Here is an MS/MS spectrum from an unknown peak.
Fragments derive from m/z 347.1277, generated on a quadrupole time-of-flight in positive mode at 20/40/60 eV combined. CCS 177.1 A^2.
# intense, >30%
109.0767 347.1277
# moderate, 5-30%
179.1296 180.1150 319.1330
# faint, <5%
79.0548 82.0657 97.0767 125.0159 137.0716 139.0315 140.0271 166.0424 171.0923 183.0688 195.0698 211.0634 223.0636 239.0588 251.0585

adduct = [M+H]+
formula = C17H19ClN4O2
smiles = Cc1cc(C)n(CC(=O)N2CCNC(=O)C2c2ccccc2Cl)n1
